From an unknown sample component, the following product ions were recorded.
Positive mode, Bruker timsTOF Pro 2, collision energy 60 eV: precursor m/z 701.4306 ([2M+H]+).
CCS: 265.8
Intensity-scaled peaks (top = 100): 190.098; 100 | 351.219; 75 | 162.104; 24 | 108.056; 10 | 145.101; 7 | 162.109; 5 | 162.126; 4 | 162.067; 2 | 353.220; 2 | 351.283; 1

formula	C21H26N4O
smiles	C1(C)CC(c2ccccc2)N(C(=O)C2CCN(c3cnccn3)CC2)C1
name	2-[4-(4-methyl-2-phenylpyrrolidine-1-carbonyl)piperidin-1-yl]pyrazine
